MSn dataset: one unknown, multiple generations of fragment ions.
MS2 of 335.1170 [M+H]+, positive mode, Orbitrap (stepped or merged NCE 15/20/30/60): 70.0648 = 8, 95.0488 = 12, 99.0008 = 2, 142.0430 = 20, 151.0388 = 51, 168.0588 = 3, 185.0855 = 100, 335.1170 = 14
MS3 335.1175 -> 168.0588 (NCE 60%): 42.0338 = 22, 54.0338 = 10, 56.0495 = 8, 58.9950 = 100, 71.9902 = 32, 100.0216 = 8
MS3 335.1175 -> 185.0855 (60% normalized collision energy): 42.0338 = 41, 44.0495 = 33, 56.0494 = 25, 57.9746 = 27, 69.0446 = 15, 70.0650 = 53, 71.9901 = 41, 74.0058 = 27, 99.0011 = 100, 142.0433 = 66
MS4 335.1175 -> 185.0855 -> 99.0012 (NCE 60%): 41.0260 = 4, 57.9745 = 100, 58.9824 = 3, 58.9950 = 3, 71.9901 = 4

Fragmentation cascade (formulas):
C15H19N4O3S+ -(C8H9NO3)-> C7H10N3S+
C15H19N4O3S+ -(C8H6O3)-> C7H13N4S+ -(C4H10N2)-> C3H3N2S+
Q: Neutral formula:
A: C15H18N4O3S
Q: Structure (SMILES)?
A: COc1ccc(C(=O)N2CCN(c3nnc(C)s3)CC2)c(O)c1
Q: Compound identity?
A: 5-methoxy-2-[4-(5-methyl-1,3,4-thiadiazol-2-yl)piperazine-1-carbonyl]phenol
